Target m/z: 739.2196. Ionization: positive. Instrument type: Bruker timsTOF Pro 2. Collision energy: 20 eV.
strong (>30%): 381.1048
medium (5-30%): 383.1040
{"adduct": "[2M+Na]+", "neutral_mass": "358.1151", "formula": "C19H19FN2O2S", "rdbe": "11"}
